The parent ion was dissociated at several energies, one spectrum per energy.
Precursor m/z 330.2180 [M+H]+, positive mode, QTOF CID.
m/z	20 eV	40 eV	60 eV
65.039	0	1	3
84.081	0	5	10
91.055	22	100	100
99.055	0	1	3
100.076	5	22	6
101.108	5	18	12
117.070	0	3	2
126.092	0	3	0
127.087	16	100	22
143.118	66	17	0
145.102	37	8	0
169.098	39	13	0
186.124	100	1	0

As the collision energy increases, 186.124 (C8H16N3O2+) gives way to 91.055 (C7H7+) as the dominant ion.
Question: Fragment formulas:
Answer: 186.124 C8H16N3O2+; 169.098 C8H13N2O2+; 145.102 C11H13+; 143.118 C7H15N2O+; 127.087 C6H11N2O+; 101.108 C5H13N2+; 100.076 C5H10NO+; 91.055 C7H7+
Question: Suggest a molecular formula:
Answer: C19H27N3O2
Question: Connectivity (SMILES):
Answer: C=CCCC(NC(=O)N1CCCN(C(C)=O)CC1)c1ccccc1
